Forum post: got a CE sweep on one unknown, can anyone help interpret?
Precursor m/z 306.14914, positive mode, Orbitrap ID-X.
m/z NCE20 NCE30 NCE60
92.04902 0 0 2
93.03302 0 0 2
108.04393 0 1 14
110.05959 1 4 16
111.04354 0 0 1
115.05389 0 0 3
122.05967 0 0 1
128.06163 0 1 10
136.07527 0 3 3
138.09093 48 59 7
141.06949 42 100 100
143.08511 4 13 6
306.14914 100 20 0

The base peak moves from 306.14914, C20H20NO2+, at the lowest energy to 141.06949, C11H9+, at the highest.
Ionized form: [M+H]+. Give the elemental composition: C20H19NO2. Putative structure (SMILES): O=C(Cc1cccc2ccccc12)Nc1ccc(OCC)cc1. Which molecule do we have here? N-(4-ethoxyphenyl)-2-(1-naphthyl)acetamide.
